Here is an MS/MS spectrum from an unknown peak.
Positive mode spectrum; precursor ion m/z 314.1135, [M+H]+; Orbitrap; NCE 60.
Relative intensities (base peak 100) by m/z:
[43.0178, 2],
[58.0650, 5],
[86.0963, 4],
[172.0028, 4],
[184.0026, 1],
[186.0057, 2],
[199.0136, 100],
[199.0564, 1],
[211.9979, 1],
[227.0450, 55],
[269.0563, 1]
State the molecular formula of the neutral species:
C14H17F2N3OS
Structure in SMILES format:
CC(=O)N(CCCN(C)C)c1nc2c(F)cc(F)cc2s1
